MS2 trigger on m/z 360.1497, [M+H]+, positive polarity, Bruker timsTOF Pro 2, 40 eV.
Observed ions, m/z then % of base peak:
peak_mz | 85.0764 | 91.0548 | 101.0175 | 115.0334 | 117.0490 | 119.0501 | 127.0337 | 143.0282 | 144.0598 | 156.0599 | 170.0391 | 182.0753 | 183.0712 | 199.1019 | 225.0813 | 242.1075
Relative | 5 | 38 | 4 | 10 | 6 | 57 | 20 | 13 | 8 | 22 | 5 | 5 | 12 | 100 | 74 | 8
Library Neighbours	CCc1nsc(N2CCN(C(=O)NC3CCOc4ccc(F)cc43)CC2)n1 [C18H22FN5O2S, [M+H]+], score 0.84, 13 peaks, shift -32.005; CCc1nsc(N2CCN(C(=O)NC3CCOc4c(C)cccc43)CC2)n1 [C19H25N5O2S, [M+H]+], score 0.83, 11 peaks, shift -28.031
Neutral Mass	359.1416
Formula	C17H21N5O2S
Fragments	225.0813 C9H13N4OS+; 199.1019 C8H15N4S+; 119.0501 C8H7O+
Smiles	CCc1nsc(N2CCN(C(=O)NC3COc4ccccc43)CC2)n1
